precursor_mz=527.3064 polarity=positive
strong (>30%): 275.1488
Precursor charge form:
[2M+Na]+
Best-fit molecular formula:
C12H20N4O2
Composition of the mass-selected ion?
C24H40N8NaO4+
What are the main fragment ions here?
275.1488 C12H20N4NaO2+
Instrument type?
Bruker timsTOF Pro 2
Energy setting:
stepped 20/40/60 eV
